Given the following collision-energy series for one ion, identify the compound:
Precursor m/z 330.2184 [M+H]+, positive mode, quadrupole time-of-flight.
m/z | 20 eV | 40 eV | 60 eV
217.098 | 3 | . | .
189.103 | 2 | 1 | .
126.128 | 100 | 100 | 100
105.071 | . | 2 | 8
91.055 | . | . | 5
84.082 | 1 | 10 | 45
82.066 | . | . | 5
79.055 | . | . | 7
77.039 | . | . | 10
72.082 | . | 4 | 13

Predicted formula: C19H27N3O2. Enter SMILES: CC(C)N(Cc1nc(COc2cc(C)cc(C)c2)no1)C1CCC1.
